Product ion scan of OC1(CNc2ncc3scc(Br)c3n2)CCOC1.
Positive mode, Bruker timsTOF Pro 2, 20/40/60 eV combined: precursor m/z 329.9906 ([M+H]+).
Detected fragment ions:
> 83.050/11 "C5H7O+"
> 133.994/7 "C6H2N2S+"
> 136.010/2 "C6H4N2S+"
> 199.917/3
> 212.912/26 "C6H2BrN2S+"
> 214.928/10 "C6H4BrN2S+"
> 229.939/4 "C6H5BrN3S+"
> 241.939/100 "C7H5BrN3S+"
> 266.945/3
> 281.970/6 "C10H9BrN3S+"
> 311.981/14 "C11H11BrN3OS+"
> 329.991/44 "C11H13BrN3O2S+"
CCS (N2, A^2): 162.5
